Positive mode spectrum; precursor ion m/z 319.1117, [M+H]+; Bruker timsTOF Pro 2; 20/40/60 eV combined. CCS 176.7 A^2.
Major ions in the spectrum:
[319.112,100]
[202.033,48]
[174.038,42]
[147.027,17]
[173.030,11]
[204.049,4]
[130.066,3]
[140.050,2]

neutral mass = 318.1038
precursor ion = C16H19N2O3S+
fragments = 204.049 C11H10NOS+; 202.033 C11H8NOS+; 174.038 C10H8NS+; 173.030 C10H7NS+
formula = C16H18N2O3S
rdbe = 9
groups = amide; alcohol; pyridine; pyrrolidine; thiophene
smiles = Cc1nc(-c2ccsc2)ccc1C(=O)N1CC(O)CC1CO
